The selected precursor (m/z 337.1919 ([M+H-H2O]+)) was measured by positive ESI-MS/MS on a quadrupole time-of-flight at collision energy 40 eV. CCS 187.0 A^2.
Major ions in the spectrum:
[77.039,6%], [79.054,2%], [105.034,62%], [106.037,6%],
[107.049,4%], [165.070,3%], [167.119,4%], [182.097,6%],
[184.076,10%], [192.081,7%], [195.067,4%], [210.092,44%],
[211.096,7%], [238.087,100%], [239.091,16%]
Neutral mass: 354.1943. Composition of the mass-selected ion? C21H25N2O2+. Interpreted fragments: 238.087 C15H12NO2+, 210.092 C14H12NO+, 195.067 C13H9NO+, 192.081 C14H10N+, 184.076 C12H10NO+, 182.097 C13H12N+, 105.034 C7H5O+, 77.039 C6H5+. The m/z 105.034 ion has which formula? C7H5O+. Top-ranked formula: C21H26N2O3. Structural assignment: CCN(CC(C)(C)O)C(=O)c1ccc(C)c(NC(=O)c2ccccc2)c1.
